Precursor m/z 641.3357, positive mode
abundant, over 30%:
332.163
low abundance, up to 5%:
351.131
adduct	[2M+Na]+
formula	C20H23NO2
instrument	Bruker timsTOF Pro 2
collision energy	20 eV
ccs	251.9
